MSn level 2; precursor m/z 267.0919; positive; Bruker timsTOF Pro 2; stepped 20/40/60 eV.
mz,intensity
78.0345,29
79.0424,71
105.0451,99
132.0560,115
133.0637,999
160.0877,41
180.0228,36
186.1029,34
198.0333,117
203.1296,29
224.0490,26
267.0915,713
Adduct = [M+H]+
Formula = C11H14N4O2S
Smiles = Cn1ncc2cc(S(=O)(=O)NC3(C)CC3)cnc21
Name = 1-methyl-N-(1-methylcyclopropyl)-1H-pyrazolo[3,4-b]pyridine-5-sulfonamide
